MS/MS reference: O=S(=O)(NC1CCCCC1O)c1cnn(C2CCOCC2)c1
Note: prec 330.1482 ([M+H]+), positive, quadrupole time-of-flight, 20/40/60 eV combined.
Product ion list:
mass | INTENSITY
--- | ---
81.0710 | 6.9
85.0662 | 6.3
98.0972 | 11.8
121.0764 | 2.1
130.9917 | 26.7
148.0184 | 8.4
153.1029 | 4.8
160.0180 | 7.8
215.0492 | 52.5
228.0807 | 16.7
232.0761 | 19.9
244.0760 | 15.9
246.0910 | 2.0
312.1380 | 100.0
330.1493 | 47.1
CCS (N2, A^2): 180.1
